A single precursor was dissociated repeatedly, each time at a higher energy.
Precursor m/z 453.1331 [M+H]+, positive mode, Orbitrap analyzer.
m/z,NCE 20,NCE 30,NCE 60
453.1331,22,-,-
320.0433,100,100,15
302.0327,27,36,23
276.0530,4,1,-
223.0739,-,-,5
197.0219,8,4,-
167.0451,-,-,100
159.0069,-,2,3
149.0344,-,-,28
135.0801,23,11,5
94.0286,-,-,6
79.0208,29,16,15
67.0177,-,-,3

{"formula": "C23H21ClN4O4", "smiles": "COc1ccccc1CCNC(=O)c1cn(C)c2c(=O)n(-c3ccc(Cl)cc3)c(=O)[nH]c12"}
